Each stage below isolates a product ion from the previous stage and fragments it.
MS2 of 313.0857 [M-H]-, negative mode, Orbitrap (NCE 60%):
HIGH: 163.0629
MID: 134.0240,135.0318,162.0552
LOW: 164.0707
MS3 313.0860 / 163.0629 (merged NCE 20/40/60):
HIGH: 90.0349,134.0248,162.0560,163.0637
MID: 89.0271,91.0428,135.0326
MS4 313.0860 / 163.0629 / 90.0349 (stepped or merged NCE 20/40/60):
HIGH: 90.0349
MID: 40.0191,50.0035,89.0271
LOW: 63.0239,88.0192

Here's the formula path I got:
C13H17N2O5S-, minus C4H8NO3S gives C9H9NO2-, minus C3H5O2 gives C6H4N-
- what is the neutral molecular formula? C13H18N2O5S
- SMILES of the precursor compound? CCOC(=O)c1ccc(NS(=O)(=O)N2CCOCC2)cc1
